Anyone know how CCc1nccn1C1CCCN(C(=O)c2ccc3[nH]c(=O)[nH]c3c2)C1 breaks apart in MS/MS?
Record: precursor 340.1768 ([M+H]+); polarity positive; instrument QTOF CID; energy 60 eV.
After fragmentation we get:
strong (>30%): 105.046 [C6H5N2+] 133.041 [C7H5N2O+] 161.036 [C8H5N2O2+]
weak (<5%): 78.035 [C5H4N+] 84.082 [C5H10N+]
